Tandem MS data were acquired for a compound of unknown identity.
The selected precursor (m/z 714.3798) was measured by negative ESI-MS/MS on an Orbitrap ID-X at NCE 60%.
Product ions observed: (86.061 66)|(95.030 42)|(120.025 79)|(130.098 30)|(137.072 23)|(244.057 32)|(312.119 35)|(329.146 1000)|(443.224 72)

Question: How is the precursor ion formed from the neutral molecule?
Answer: [M+HCOO]-
Question: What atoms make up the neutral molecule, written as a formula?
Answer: C35H49F2N7O4
Question: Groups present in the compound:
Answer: amide; guanidine; benzene ring; aryl fluoride
Question: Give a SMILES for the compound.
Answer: CCC(CC)(NC(=O)C(C)C)C(=O)NC(CCCN=C(N)N)C(=O)NC1(C(=O)NC(c2ccc(F)cc2)c2ccc(F)cc2)CCCC1
